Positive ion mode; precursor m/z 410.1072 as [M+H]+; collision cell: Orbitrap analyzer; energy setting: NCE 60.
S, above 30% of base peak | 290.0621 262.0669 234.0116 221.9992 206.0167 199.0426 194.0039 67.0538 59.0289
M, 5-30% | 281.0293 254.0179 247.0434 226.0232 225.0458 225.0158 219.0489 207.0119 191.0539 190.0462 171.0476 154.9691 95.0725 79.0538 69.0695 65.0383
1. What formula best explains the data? C19H18ClF2N3O3
2. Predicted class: Quinolines and derivatives / Quinoline carboxylic acids
3. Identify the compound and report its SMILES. NC1CN(c2c(F)cc3c(=O)c(C(=O)O)cn(C4CC4F)c3c2Cl)CC12CC2
4. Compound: Sitafloxacin
